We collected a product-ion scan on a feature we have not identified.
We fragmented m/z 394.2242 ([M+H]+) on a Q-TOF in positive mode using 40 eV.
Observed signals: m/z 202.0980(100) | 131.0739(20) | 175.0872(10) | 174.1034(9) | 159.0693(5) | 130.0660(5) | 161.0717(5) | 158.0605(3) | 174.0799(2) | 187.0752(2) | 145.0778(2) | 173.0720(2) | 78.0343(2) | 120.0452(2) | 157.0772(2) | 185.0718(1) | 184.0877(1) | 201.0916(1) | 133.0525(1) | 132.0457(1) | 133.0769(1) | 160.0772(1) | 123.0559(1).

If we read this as [M+H]+, the neutral should be 394.2242 - 1.0073 = 393.2169 Da.
Of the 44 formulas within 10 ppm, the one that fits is C22H27N5O2 (+1.1 ppm, RDBE 12).
Breaking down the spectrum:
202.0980 C11H12N3O+, loss of C11H16N2O
175.0872 C10H11N2O+, loss of C12H17N3O
174.1034 C10H12N3+, loss of C12H16N2O2
131.0739 C9H9N+, loss of C13H19N4O2
130.0660 C9H8N+, loss of C13H20N4O2
Parts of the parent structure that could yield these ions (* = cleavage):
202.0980 *Cc1c(C)nn(C)c1Oc1cccnc1
175.0872 *Oc1cccc(N2CCN(*)CC2)c1
Confirmed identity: 1-{[1,3-dimethyl-5-(pyridin-3-yloxy)-1H-pyrazol-4-yl]methyl}-4-(3-methoxyphenyl)piperazine, C22H27N5O2, COc1cccc(N2CCN(Cc3c(C)nn(C)c3Oc3cccnc3)CC2)c1
